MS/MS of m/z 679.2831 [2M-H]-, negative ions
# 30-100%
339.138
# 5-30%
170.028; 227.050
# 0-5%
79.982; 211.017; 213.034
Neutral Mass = 340.1457
Formula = C16H24N2O4S
Fragments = 339.138 C16H23N2O4S-; 170.028 C7H8NO2S-
Smiles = C1CCCCC(O)(CNC(=O)c2cccc(S(N)(=O)=O)c2C)C1
Name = N-[(1-hydroxycycloheptyl)methyl]-2-methyl-3-sulfamoylbenzamide
Instrument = Bruker timsTOF Pro 2
Collision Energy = 60 eV
Ccs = 252.9
